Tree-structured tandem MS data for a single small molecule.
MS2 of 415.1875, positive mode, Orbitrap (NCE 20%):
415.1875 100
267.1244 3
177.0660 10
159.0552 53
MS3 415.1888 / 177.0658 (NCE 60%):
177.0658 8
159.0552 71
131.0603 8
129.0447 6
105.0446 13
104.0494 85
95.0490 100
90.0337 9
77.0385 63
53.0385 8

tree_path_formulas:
C23H23N6O2+, minus C14H14N4 gives C9H9N2O2+
Question: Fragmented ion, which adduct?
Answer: [M+H]+
Question: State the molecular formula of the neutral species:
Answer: C23H22N6O2
Question: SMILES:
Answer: Cc1cc(NC(=O)c2nn(C)c3ccccc23)ccc1NC(=O)c1cnc2n1CCC2
